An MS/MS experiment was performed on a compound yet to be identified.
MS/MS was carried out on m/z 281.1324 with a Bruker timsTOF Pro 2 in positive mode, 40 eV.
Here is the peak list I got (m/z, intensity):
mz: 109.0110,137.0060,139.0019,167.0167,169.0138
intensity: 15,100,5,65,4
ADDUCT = [M+H]+
FORMULA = C14H20N2O2S
SMILES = CC1CN(C(=O)c2cc3c(s2)CCOC3)CC(C)N1
